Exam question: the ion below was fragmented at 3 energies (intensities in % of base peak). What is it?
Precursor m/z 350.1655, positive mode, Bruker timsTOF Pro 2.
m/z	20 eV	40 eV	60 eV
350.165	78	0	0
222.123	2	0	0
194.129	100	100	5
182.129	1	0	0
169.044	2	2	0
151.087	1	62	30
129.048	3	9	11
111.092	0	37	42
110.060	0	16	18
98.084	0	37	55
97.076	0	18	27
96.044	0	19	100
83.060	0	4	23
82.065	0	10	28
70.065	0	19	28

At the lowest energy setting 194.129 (C10H16N3O+) is the base peak; at the highest, 96.044 (C5H6NO+) is.
ADDUCT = [M+H]+
FRAGMENTS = 194.129 C10H16N3O+; 151.087 C8H11N2O+; 129.048 C5H9N2S+; 111.092 C6H11N2+; 110.060 C6H8NO+; 98.084 C5H10N2+; 97.076 C5H9N2+; 96.044 C5H6NO+
FORMULA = C16H23N5O2S
SMILES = n1c(NC(=O)CN2CCN(Cc3cc(C)no3)CC2)sc(C)c1C
